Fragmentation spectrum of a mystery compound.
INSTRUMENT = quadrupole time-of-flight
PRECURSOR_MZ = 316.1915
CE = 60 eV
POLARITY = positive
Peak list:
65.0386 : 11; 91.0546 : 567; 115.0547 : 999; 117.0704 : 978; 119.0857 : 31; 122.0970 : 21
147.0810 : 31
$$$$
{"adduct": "[M+H]+", "precursor_ion": "C19H26NO3+", "diagnostic_ions": "91.0546 = benzyl/tropylium", "formula": "C19H25NO3", "rdbe": "8", "smiles": "O=C(O)C12CCCCC1CN(Cc1cccc3c1CCOC3)C2"}
